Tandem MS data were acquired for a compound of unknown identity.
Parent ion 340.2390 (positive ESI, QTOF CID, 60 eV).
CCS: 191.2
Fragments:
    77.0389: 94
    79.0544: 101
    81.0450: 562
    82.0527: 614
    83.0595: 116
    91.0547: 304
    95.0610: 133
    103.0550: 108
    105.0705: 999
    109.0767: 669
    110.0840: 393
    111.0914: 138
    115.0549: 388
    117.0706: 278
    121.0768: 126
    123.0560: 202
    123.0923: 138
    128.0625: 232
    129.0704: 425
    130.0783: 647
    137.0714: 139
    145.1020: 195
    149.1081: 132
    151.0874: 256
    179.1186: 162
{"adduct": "[M+H]+", "formula": "C21H29N3O", "rdbe": "9", "smiles": "Cc1cccc(C2CC(NC3CCCOC3c3nccn3CC)C2)c1", "name": "(2S,3S)-2-(1-ethyl-1H-imidazol-2-yl)-N-[3-(3-methylphenyl)cyclobutyl]oxan-3-amine"}
